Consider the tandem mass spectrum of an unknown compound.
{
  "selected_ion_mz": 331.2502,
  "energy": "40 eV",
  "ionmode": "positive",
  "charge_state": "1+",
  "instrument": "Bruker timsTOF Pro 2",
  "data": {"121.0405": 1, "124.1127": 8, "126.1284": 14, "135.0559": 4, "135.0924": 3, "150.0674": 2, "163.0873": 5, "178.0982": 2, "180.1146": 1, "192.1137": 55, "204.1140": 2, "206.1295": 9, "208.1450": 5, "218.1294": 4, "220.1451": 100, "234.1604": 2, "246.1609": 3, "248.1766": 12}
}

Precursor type [M+H]+; M(neutral) = 331.2502 - 1.0073 = 330.2429 Da.
10 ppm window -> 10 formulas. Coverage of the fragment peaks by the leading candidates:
C16H31FN4O2 -0.5 ppm, 11%
C19H30N4O +2.9 ppm, 98%
C12H27FN10 +7.6 ppm, 11%
Peak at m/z 163.0873: consistent with C9H11N2O+ from C19H30N4O, impossible for C12H27FN10.
C19H30N4O (+2.9 ppm, RDBE 7) gives the best fit to the product ions.
Observed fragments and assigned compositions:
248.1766 C14H22N3O+, loss of C5H9N
220.1451 C12H18N3O+, loss of C7H13N
208.1450 C11H18N3O+, loss of C8H13N
206.1295 C11H16N3O+, loss of C8H15N
192.1137 C10H14N3O+, loss of C9H17N
163.0873 C9H11N2O+, loss of C10H20N2
135.0559 C7H7N2O+, loss of C12H24N2
126.1284 C8H16N+, loss of C11H15N3O
124.1127 C8H14N+, loss of C11H17N3O
Verdict: CCCNC(=O)c1ccc(N2CCCN(C3CCCC3)CC2)nc1 (formula C19H30N4O).
